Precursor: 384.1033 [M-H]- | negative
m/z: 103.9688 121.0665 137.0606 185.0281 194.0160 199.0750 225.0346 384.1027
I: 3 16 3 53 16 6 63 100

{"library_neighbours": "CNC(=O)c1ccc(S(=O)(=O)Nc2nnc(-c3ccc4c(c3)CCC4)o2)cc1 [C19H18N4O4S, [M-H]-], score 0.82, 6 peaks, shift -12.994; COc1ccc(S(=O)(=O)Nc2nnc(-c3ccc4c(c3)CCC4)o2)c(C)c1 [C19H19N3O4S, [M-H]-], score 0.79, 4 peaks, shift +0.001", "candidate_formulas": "C16H20FN3O5S (-0.5 ppm), C22H18F3NS (-1.6 ppm), C19H19N3O4S (+2.5 ppm), C22H15F4NO (+4.2 ppm), C8H20F4N7O2PS (+8.5 ppm); 134 CHNOPSFCl formulas within 10 ppm", "formula": "C19H19N3O4S", "fragments": "185.0281 C8H9O3S-, 121.0665 C8H9O-", "smiles": "COCc1cccc(S(=O)(=O)Nc2nnc(-c3ccc4c(c3)CCC4)o2)c1", "name": "N-[5-(2,3-dihydro-1H-inden-5-yl)-1,3,4-oxadiazol-2-yl]-3-(methoxymethyl)benzene-1-sulfonamide", "instrument": "Bruker timsTOF Pro 2", "collision_energy": "20/40/60 eV combined", "ccs": "197.5"}
